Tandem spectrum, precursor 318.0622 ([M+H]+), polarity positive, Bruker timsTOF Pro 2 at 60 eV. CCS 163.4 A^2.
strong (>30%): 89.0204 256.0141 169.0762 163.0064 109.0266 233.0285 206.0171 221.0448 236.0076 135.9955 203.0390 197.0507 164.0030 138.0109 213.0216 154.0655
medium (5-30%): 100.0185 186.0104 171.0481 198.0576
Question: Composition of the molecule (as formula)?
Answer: C13H11ClF3N3O
Question: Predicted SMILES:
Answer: N#Cc1ccc(Cl)cc1N1CC(C(N)=O)C(C(F)(F)F)C1
